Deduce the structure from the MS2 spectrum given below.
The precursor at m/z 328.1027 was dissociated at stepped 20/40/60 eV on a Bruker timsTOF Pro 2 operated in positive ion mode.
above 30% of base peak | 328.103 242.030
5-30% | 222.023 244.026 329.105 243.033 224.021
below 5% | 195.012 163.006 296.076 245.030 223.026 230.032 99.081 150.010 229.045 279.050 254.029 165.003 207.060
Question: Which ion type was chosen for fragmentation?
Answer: [M+H]+
Question: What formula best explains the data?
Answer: C15H16ClF2N3O
Question: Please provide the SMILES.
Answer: COCC1(C)CN(c2nc(C(F)F)nc3ccc(Cl)cc23)C1
